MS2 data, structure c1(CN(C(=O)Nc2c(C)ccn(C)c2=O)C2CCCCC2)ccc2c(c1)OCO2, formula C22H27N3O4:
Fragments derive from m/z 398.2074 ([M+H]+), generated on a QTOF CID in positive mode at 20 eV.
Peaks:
mz: 398.2083; ab: 0.04 / mz: 273.1240; ab: 0.14 / mz: 234.1494; ab: 0.40 / mz: 165.0663; ab: 0.46
mz: 135.0446; ab: 1.00
Ion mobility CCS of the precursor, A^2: 196.2
